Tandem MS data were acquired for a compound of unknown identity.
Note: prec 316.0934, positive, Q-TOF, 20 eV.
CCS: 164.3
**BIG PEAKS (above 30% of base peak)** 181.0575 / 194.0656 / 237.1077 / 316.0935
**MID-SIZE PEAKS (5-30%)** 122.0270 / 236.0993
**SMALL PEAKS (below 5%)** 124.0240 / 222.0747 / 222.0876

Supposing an [M+H]+ ion, M works out to 316.0934 - 1.0073 = 315.0861 Da.
Accurate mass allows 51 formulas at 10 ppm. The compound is C13H15F2N3O2S (+2.6 ppm, 7 rings plus double bonds).
Candidate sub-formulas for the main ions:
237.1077 C12H13F2N3+, loss of CH3O2S
236.0993 C12H12F2N3+, loss of CH4O2S
181.0575 C9H7F2N2+, loss of C4H9NO2S
122.0270 C3H8NO2S+, loss of C10H8F2N2
Bond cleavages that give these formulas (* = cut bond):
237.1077 *N1CCN(c2c(F)cc(C#N)cc2F)CC1C
236.0993 *N1CCN(c2c(F)cc(C#N)cc2F)CC1C
The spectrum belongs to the C13H15F2N3O2S compound CC1CN(c2c(F)cc(C#N)cc2F)CCN1S(C)(=O)=O.
